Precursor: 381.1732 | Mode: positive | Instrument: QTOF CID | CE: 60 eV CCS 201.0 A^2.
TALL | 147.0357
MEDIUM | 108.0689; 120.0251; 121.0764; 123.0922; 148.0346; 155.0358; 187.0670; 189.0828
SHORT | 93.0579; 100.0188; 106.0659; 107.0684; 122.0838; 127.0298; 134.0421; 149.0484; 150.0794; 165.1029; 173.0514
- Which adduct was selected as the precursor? [M+H]+
- Composition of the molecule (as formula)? C21H21FN4O2
- Can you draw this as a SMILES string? CC(=O)Nc1ccc(N(C)C(=O)C2CCN(c3ccc(C#N)cc3F)C2)cc1
